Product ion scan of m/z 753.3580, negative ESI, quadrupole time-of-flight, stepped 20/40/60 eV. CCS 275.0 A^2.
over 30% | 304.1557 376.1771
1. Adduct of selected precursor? [2M-H]-
2. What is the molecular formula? C20H27NO6
3. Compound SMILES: O=C(O)CCN(C(=O)c1ccc(OCC2CCCO2)cc1)C1CCOCC1
